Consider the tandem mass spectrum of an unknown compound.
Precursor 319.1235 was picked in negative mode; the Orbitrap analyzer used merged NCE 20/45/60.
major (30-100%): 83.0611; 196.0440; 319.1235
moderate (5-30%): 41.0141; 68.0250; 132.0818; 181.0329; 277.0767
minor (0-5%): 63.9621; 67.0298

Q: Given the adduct [M-H]-, what is the neutral mass? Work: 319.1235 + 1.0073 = 320.1308 Da.
5 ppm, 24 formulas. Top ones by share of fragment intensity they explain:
C15H20N4O2S +0.2 ppm, 100%
C13H14F2N8 -0.5 ppm, 98%
C12H21FN4O3S -3.3 ppm, 96%
Although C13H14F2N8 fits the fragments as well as C15H20N4O2S does, the formula is C15H20N4O2S (+0.2 ppm, RDBE 8).
Candidate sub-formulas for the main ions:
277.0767 C12H13N4O2S-, loss of propene (C3H6)
196.0440 C9H10NO2S-, loss of C6H9N3
181.0329 C9H9O2S-, loss of C6H10N4
68.0250 C2H2N3-, loss of C13H17NO2S
67.0298 C3H3N2-, loss of C12H16N2O2S
Note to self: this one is N(Cc1ncnn1C(C)C)S(=O)(=O)c1ccc2c(c1)CCC2, C15H20N4O2S.
